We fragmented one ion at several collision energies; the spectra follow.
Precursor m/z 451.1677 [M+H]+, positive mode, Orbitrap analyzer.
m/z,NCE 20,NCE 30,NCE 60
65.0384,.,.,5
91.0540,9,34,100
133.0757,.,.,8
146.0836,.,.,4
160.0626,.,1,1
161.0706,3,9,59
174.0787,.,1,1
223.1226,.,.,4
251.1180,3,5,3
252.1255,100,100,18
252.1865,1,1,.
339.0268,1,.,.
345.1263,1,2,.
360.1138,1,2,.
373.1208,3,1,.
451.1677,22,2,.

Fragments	161.0706 C9H9N2O+; 91.0540 C7H7+
Formula	C25H26N2O4S
Smiles	CCOc1ccc(C)cc1S(=O)(=O)Nc1ccc2c(c1)CCC(=O)N2Cc1ccccc1
